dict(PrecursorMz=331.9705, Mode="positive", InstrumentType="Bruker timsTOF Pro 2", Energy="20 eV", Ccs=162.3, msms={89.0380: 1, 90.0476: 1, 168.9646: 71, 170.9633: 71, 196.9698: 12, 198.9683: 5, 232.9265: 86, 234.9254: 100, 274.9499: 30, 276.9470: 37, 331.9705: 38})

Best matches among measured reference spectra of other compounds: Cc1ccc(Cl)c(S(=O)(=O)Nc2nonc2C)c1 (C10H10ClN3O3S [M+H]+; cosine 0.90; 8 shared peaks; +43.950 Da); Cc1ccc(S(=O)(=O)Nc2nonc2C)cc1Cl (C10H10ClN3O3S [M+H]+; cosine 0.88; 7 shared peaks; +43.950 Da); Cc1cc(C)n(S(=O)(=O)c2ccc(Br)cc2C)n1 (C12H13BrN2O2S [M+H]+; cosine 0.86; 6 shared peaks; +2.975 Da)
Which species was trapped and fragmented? [M+H]+
Elemental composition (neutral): C10H10BrN3O3S
Assigned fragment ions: 232.9265 C7H6BrO2S+; 168.9646 C7H6Br+
Identify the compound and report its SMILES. Cc1ccc(Br)cc1S(=O)(=O)Nc1nonc1C
